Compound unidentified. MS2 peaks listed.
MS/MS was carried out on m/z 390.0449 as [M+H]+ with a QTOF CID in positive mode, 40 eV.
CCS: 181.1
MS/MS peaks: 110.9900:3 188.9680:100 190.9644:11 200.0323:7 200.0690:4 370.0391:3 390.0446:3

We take [M+H]+, so the intact neutral weighs 390.0449 - 1.0073 = 389.0376 Da.
Within 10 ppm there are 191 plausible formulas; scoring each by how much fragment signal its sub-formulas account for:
C11H12FN7O4S2 0.0 ppm, 100%
C16H12ClF4N3S -0.1 ppm, 100%
C12H11F4NO9 +1.6 ppm, 100%
C16H14F3NO3S2 +2.3 ppm, 100%
Equal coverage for C16H14F3NO3S2 and C12H11F4NO9 in the MS/MS; the formula we report is C16H14F3NO3S2 (+2.3 ppm, RDBE 9).
The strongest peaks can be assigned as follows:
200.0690 C10H9F3N+, loss of C6H6O3S2
200.0323 C9H5F3NO+, loss of C7H10O2S2
188.9680 C6H5O3S2+, loss of C10H10F3N
110.9900 C5H3OS+, loss of C11H12F3NO2S
Explained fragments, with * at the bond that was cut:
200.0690 *N1CCCc2c1cccc2C(F)(F)F
188.9680 *C(=O)c1csc(S(C)(=O)=O)c1
110.9900 *C(=O)c1csc(*)c1
The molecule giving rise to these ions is CS(=O)(=O)c1cc(C(=O)N2CCCc3c2cccc3C(F)(F)F)cs1 (C16H14F3NO3S2).
